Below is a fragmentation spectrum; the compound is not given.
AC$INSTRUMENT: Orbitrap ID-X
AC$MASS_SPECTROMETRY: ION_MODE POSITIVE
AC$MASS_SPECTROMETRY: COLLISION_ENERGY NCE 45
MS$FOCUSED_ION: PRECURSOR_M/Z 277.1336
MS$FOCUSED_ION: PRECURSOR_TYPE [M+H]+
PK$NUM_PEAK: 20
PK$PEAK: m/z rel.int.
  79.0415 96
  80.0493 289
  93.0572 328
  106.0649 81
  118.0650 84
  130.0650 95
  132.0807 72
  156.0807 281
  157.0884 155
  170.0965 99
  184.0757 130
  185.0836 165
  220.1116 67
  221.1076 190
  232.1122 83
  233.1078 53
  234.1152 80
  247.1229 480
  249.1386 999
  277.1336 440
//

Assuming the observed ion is [M+H]+, M is 277.1336 - 1.0073 = 276.1263 Da.
Candidates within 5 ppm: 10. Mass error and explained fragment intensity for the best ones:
C18H16N2O +0.2 ppm, 100%
C8H14F2N8O +1.7 ppm, 100%
C10H20N4O3S +2.6 ppm, 70%
Tie-break: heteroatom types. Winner C18H16N2O (+0.2 ppm, RDBE 12); runner-up C8H14F2N8O needs more element kinds.
Interpreting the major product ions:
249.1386 C17H17N2+, loss of carbon monoxide (CO)
247.1229 C17H15N2+, loss of formaldehyde (CH2O)
221.1076 C15H13N2+, loss of C3H4O
156.0807 C11H10N+, loss of C7H7NO
80.0493 C5H6N+, loss of C13H11NO
Class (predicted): Organoheterocyclic compounds / Pyridines and derivatives
The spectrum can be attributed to SC66, C18H16N2O, C1CC(=Cc2ccncc2)C(=O)C(=Cc2ccncc2)C1.
